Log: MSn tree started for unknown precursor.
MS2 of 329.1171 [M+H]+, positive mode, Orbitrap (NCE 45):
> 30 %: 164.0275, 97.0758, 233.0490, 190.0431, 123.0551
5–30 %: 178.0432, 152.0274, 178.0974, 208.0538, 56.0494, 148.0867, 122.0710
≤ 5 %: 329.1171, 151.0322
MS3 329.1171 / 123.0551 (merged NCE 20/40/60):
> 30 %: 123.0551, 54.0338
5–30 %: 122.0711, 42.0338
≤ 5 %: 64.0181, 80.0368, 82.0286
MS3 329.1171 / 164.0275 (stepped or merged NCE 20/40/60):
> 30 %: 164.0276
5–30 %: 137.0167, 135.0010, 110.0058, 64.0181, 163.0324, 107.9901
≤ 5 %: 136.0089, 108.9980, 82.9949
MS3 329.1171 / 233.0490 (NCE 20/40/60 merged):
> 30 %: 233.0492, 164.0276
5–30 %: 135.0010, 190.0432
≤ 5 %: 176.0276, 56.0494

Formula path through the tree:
C15H17N6OS+, minus C9H10N4S gives C6H7N2O+
C15H17N6OS+, minus C8H11N3O gives C7H6N3S+
C15H17N6OS+, minus C5H8N2 gives C10H9N4OS+
formula	C15H16N6OS
smiles	Cc1cc(C(=O)NC2CN(c3ncnc4ccsc34)C2)n(C)n1
